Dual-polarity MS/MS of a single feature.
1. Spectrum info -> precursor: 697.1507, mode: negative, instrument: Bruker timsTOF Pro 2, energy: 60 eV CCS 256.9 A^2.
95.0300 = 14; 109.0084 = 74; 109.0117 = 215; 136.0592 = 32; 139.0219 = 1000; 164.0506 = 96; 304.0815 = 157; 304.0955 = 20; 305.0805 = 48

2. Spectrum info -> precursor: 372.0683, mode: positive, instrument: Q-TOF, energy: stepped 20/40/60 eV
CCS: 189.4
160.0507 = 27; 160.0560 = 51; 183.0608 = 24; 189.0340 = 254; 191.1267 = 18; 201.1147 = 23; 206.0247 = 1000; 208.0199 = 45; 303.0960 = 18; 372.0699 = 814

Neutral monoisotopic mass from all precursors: 349.0790 from 697.1507 as [2M-H]-, 349.0791 from 372.0683 as [M+Na]+.
1. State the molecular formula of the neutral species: C17H16FNO4S
2. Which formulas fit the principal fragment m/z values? from the [M+Na]+ precursor, 206.0247 C8H9NNaO2S+
3. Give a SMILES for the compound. CC(NC(=O)c1cc2c(s1)CCOC2)(C(=O)O)c1ccc(F)cc1
